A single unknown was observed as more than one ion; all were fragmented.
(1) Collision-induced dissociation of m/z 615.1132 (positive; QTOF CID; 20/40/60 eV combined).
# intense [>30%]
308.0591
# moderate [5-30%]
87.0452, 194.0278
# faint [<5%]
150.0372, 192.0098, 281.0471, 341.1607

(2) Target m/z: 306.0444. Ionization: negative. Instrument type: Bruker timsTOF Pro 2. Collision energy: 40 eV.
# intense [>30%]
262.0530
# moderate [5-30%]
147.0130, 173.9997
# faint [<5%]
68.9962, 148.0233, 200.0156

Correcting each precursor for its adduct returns 307.0530 from 615.1132 as [2M+H]+; 307.0517 from 306.0444 as [M-H]-.
formula	C14H13NO5S
fragments	from the [2M+H]+ precursor, 308.0591 C14H14NO5S+; 194.0278 C9H8NO2S+; 87.0452 C4H7O2+
smiles	O=C(O)c1cc2cc(NC(=O)C3COCCO3)ccc2s1
